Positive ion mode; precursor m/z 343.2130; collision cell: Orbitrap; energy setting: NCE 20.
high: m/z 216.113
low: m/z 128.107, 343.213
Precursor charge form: [M+H]+
Formulas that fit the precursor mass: C10H28FN8O2P (+0.1 ppm), C19H26N4O2 (+0.4 ppm), C16H27FN4O3 (-2.9 ppm), C14H26F4N4O (+4.2 ppm), C12H23FN10O (+4.9 ppm); 20 CHNOPSFCl formulas within 5 ppm
Formula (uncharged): C19H26N4O2
Which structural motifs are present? urea; benzene ring; piperidine; imidazole
Q: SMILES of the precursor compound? c1cccc2nc(CCNC(=O)N3CCC4(CCO4)CC3)n(CC)c12
